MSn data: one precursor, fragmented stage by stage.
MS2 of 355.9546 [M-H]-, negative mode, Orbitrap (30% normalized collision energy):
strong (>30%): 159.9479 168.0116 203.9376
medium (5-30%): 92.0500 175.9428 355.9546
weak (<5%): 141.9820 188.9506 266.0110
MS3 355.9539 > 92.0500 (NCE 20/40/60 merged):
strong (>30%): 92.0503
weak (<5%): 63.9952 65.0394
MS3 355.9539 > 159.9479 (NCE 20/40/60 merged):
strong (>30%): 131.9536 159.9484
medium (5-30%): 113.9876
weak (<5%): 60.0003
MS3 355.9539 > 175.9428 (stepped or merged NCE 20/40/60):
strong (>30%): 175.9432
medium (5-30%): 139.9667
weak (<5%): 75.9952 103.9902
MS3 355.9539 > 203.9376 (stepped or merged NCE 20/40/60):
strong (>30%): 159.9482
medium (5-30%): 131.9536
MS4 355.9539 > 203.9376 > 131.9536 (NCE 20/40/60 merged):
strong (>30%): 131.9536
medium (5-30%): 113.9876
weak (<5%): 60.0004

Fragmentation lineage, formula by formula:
C14H8Cl2NO4S- -(C8H2Cl2O4S)-> C6H6N-
Which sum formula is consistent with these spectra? C14H9Cl2NO4S
Exam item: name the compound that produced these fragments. Dotinurad
Structure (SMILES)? O=C(c1cc(Cl)c(O)c(Cl)c1)N1CS(=O)(=O)c2ccccc21
